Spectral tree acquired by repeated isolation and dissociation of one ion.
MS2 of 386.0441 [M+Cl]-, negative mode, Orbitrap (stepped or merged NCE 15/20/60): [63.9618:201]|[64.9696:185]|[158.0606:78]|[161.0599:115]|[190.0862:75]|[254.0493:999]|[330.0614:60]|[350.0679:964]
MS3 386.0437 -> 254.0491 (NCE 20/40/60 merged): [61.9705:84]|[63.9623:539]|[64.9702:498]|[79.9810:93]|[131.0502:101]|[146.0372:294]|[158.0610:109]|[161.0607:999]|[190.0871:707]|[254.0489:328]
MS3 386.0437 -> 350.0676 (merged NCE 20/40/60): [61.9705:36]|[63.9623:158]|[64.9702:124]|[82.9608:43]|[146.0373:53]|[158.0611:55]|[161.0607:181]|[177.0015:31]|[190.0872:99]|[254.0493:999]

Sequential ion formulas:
C14H16ClF3NO4S- -(C3H4ClF3)-> C11H12NO4S-
C14H16ClF3NO4S- -(ClH)-> C14H15F3NO4S-
1. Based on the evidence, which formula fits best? C14H16F3NO4S
2. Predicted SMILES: o1c(C(CNS(=O)(=O)CCC(F)(F)F)OC)cc2ccccc12
3. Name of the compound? N-[2-(1-benzofuran-2-yl)-2-methoxyethyl]-3,3,3-trifluoropropane-1-sulfonamide
